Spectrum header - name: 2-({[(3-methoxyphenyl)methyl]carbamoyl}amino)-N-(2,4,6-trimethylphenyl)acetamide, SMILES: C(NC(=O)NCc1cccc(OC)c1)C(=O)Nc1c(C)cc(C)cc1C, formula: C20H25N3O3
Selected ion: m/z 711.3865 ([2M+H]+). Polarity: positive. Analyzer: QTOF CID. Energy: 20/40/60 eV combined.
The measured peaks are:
[193.1341,1.00](C11H17N2O+)  [356.1977,0.61](C20H26N3O3+)  [136.1133,0.43](C9H14N+)  [221.0928,0.15](C11H13N2O3+)  [121.0667,0.03](C8H9O+)  [219.1124,0.03](C12H15N2O2+)
CCS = 262.7
